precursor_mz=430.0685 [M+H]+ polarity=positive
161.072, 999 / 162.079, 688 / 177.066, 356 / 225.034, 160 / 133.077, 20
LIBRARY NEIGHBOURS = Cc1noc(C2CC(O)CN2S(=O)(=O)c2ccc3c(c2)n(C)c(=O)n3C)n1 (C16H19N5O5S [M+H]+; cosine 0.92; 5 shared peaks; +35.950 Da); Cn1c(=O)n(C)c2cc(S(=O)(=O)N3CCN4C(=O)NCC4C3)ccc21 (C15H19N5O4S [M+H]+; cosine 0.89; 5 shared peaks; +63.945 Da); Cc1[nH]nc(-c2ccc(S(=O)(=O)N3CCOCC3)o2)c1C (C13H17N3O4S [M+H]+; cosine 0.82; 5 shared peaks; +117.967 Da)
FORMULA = C17H14F3N3O5S
GROUPS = carboxylic acid; aniline nitrogen; sulfonamide; benzene ring; imidazole; trifluoromethyl
SMILES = Cn1c(=O)n(C)c2cc(S(=O)(=O)Nc3ccc(C(=O)O)c(C(F)(F)F)c3)ccc21
INSTRUMENT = Bruker timsTOF Pro 2
COLLISION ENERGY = 40 eV
CCS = 179.8
